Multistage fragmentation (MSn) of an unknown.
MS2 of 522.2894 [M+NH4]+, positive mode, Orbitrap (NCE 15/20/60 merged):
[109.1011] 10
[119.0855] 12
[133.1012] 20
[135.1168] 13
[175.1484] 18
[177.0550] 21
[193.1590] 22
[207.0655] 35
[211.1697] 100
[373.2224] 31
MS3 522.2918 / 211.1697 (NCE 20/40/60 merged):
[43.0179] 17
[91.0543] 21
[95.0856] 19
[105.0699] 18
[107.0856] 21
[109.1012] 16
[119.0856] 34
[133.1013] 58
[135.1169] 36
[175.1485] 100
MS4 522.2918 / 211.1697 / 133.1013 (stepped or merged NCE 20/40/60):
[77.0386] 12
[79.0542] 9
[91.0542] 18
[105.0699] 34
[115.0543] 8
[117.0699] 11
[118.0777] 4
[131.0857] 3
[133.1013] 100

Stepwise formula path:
C24H44NO11+, minus C11H21NO9 gives C13H23O2+, minus C3H10O2 gives C10H13+
1. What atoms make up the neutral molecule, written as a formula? C24H40O11
2. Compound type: Lipids and lipid-like molecules > Fatty Acyls > Fatty acyl glycosides
3. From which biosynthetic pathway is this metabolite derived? Terpenoids > Apocarotenoids
4. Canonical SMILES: CC1=CC(=O)CC(C)(C)C1CCC(C)OC1OC(COC2OCC(O)C(O)C2O)C(O)C(O)C1O
5. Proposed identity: 2-Cyclohexen-1-one, 3,5,5-trimethyl-4-(3-((6-O-beta-D-xylopyranosyl-beta-D-glucopyranosyl)oxy)butyl)-
6. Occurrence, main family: Celastraceae
